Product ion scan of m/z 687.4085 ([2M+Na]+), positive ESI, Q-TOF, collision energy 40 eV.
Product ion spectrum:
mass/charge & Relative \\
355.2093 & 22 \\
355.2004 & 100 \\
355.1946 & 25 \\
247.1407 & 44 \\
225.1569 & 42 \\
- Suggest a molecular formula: C19H28N2O3
- Interpreted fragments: 225.1569 C10H22N2NaO2+
- In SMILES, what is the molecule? C1CCCN1CC1CC(OC)CN1C(=O)COc1cccc(C)c1
